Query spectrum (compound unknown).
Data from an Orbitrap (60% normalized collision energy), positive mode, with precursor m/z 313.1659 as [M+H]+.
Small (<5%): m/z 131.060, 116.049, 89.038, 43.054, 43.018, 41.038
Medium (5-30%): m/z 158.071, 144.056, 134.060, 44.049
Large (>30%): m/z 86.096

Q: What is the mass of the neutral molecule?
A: 312.1586
Q: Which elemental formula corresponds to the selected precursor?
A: C17H21N4O2+
Q: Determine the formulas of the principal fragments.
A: 158.071 C9H8N3+; 144.056 C8H6N3+; 86.096 C5H12N+; 44.049 C2H6N+
Q: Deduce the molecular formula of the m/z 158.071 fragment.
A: C9H8N3+
Q: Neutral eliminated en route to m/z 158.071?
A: C8H13NO2
Q: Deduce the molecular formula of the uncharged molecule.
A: C17H20N4O2
Q: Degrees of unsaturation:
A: 10
Q: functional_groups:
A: amide, benzene ring, indole
Q: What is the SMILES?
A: CC(=O)NC(CC(C)C)c1nc(-c2ccc3[nH]ccc3c2)no1
